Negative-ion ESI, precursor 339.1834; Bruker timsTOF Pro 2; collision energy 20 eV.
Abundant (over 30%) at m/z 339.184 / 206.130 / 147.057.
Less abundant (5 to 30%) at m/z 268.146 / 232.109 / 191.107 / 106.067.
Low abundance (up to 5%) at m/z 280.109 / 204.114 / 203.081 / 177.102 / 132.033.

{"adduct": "[M-H]-", "formula": "C19H24N4O2", "smiles": "Cc1ccc(NC(=O)CN(C)C(=O)c2cccnc2NC(C)C)cc1", "name": "2-(N-methyl-1-{2-[(propan-2-yl)amino]pyridin-3-yl}formamido)-N-(4-methylphenyl)acetamide"}
